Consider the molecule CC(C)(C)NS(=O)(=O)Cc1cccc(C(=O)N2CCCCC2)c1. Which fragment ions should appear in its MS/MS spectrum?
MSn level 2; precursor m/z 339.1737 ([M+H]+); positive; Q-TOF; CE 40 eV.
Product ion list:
|M/Z|height (%)|
|---|---|
|283.112|3|
|203.130|6|
|202.123|5|
|119.050|100|
|91.055|18|
